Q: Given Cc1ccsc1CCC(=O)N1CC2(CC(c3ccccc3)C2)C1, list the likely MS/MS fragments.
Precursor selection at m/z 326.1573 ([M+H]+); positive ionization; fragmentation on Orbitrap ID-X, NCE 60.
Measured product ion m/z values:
strong (>30%): 91.0539 [C7H7+] 111.0260 [C6H7S+]
medium (5-30%): 115.0540 [C9H7+] 129.0696 [C10H9+] 142.0775 [C11H10+]
weak (<5%): 67.0539 [C5H7+] 79.0539 [C6H7+] 95.0488 [C6H7O+] 125.0417 [C7H9S+] 128.0617 [C10H8+]
